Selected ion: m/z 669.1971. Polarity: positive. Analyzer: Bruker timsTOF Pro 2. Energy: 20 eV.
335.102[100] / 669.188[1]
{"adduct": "[2M+H]+", "formula": "C14H14F4N2O3", "precursor_ion": "C28H29F8N4O6+"}
